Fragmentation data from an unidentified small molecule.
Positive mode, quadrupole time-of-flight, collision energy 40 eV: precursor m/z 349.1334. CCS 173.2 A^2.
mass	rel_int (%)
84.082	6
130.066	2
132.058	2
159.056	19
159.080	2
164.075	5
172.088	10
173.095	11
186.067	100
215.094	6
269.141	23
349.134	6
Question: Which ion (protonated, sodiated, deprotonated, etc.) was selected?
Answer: [M+H]+
Question: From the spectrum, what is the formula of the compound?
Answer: C16H20N4O3S
Question: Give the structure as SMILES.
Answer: Cc1ccc(-n2cnnc2)c(C(=O)N2CCCC(S(C)(=O)=O)C2)c1
